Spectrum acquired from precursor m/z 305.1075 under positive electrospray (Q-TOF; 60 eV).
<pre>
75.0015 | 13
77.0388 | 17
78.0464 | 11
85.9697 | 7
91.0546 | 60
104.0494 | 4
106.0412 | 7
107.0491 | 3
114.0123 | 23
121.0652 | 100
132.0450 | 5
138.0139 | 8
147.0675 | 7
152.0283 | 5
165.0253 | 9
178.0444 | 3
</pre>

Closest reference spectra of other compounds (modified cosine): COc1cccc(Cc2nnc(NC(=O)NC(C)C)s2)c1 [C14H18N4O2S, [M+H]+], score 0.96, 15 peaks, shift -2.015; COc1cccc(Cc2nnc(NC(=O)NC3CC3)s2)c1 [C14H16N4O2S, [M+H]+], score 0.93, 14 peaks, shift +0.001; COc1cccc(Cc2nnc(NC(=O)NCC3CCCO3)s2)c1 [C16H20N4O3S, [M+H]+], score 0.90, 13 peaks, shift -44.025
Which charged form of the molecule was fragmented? [M+H]+
Predicted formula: C14H16N4O2S
Fragment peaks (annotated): 121.0652 C8H9O+; 114.0123 C3H4N3S+; 91.0546 C7H7+; 78.0464 C6H6+; 77.0388 C6H5+
Characteristic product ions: 91.0546 = benzyl/tropylium, 77.0388 = phenyl
Substructure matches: methoxy; urea; benzene ring
Structural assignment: c1(NC(=O)NCC=C)nnc(Cc2cccc(OC)c2)s1
